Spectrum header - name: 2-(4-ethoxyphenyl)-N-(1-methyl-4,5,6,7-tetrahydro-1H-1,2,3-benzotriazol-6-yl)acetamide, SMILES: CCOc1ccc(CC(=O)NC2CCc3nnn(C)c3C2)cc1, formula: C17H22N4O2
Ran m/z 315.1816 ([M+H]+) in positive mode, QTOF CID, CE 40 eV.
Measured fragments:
tall (over 30%): 133.1017	136.0874 [C7H10N3+]
medium (5 to 30%): 93.0576 [C6H7N+]	107.0497 [C7H7O+]	108.0812 [C7H10N+]	135.0810 [C9H11O+]
short (up to 5%): 105.0708 [C8H9+]	106.0653 [C7H8N+]
Ion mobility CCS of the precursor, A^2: 175.7
